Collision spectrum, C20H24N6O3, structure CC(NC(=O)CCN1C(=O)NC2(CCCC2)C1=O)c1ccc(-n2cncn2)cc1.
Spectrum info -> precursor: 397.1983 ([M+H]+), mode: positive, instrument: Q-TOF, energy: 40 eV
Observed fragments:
<peaks>
91.054|0.03 = C7H7+
118.065|0.09 = C8H8N+
139.087|0.02 = C7H11N2O+
145.077|0.11
157.064|0.03 = C11H9O+
167.082|0.03 = C8H11N2O2+
172.088|1.00 = C10H10N3+
209.092|0.11 = C10H13N2O3+
</peaks>
